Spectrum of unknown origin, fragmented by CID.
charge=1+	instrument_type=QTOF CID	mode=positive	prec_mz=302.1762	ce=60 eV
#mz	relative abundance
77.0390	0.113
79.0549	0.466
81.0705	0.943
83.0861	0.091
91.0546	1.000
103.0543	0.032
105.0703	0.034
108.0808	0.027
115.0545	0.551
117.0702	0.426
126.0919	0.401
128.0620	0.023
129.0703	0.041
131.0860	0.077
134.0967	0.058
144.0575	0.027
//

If [M+H]+ is correct, the neutral compound is 302.1762 - 1.0073 = 301.1689 Da.
For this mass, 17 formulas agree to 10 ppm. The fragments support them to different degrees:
C18H23NO3 +3.8 ppm, 100%
C16H20FN5 -4.5 ppm, 90%
C12H24N5O2P +7.2 ppm, 86%
C13H21F2N5O -8.3 ppm, 86%
C11H20FN7O2 +8.9 ppm, 86%
With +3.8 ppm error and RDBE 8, C18H23NO3 fits the fragments better than the alternatives.
Identify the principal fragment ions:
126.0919 C7H12NO+, loss of C11H12O2
117.0702 C9H9+, loss of C9H15NO3
115.0545 C9H7+, loss of C9H17NO3
91.0546 C7H7+, loss of C11H17NO3; benzyl/tropylium
81.0705 C6H9+, loss of C12H15NO3
79.0549 C6H7+, loss of C12H17NO3
77.0390 C6H5+, loss of C12H19NO3; phenyl
Product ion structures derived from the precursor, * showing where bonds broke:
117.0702 *C(C=C)c1ccccc1
115.0545 *C(C=C)c1ccccc1
91.0546 *C(*)c1ccccc1
81.0705 *C1CCC(*)CC1
Compound: C(C=C)(CC(=O)NC1CCC(C(=O)O)CC1)c1ccccc1; Formula: C18H23NO3
